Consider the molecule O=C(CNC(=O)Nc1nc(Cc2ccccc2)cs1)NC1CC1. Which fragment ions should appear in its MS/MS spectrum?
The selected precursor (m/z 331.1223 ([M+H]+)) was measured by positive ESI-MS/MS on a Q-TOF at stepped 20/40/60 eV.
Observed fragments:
- SMALL PEAKS (up to 5%): 91.055 [C7H7+], 111.987 [C4H2NOS+], 219.040
- MID-SIZE PEAKS (5 to 30%): 70.995
- BIG PEAKS (over 30%): 115.087 [C5H11N2O+], 138.997 [C5H3N2OS+], 217.043 [C11H9N2OS+]
CCS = 181.9
